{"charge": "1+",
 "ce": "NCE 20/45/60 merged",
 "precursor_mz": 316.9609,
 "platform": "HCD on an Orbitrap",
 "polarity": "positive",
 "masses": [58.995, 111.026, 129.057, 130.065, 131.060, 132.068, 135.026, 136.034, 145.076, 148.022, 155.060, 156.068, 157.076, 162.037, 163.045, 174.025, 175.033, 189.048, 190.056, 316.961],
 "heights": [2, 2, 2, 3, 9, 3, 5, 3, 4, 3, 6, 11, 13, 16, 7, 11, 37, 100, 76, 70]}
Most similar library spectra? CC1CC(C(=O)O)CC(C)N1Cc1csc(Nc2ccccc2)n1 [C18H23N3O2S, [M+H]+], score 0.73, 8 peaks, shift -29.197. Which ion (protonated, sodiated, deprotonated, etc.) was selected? [M+H]+. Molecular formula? C10H9IN2S. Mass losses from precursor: I (an iodine radical) to 190.056, HI (hydrogen iodide) to 189.048. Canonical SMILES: Cc1sc(C)c(-c2ccncn2)c1I.
